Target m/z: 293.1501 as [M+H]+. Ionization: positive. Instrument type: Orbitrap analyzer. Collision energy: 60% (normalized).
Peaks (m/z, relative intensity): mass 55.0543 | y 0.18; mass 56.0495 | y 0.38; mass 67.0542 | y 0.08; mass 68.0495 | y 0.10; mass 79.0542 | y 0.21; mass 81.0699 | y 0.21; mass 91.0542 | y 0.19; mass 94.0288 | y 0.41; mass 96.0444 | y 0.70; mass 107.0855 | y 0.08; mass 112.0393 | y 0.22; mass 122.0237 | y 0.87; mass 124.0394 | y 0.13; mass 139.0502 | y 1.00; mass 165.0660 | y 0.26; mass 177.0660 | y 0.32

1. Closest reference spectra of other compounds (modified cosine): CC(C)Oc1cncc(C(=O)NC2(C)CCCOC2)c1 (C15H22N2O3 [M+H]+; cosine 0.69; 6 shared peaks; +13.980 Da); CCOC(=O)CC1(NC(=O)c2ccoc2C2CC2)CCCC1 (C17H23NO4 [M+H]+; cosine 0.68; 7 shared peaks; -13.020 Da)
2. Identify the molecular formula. C15H20N2O4
3. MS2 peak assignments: 139.0502 C6H7N2O2+; 122.0237 C6H4NO2+; 96.0444 C5H6NO+
4. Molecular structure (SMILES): C1CC2(CCO1)CC(NC(=O)c1cncc(O)c1)CCO2
